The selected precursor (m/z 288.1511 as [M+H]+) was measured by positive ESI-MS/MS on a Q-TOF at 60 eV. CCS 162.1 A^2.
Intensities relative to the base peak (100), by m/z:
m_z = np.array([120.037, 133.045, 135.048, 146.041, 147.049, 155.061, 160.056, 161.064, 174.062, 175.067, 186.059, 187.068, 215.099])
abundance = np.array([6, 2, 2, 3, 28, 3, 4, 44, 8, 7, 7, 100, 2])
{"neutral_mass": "287.1434", "precursor_ion": "C16H19FN3O+", "fragments": "187.068 C11H8FN2+, 186.059 C11H7FN2+, 175.067 C10H8FN2+, 160.056 C10H7FN+, 147.049 C9H6FN+", "formula": "C16H18FN3O", "rdbe": "9", "groups": "amide; aniline nitrogen; benzene ring; pyridine; pyrrolidine; aryl fluoride", "smiles": "CN(C)C(=O)C1CCCN1c1ccnc2cc(F)ccc12"}
